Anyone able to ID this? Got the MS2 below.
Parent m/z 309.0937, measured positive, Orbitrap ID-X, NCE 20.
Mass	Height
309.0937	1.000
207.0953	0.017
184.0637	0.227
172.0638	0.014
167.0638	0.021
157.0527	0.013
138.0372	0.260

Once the [M+H]+ adduct is accounted for, M = 309.0937 - 1.0073 = 308.0864 Da.
Even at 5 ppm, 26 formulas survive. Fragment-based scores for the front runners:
C14H17ClN4S +0.6 ppm, 100%
C9H14F2N6O2S -0.9 ppm, 100%
C12H13FN6OS +2.8 ppm, 100%
Coverage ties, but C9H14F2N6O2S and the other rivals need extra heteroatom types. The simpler C14H17ClN4S is right (+0.6 ppm; RDBE 8).
How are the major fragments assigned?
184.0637 C8H11ClN3+, loss of C6H7NS
138.0372 C7H8NS+, loss of C7H10ClN3
Fragments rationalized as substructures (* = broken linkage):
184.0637 *CN1CC(Cn2cc(Cl)cn2)C1
138.0372 *Cc1nc2c(s1)CCC2
With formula C14H17ClN4S, the structure that explains the spectrum is Clc1cnn(CC2CN(Cc3nc4c(s3)CCC4)C2)c1.
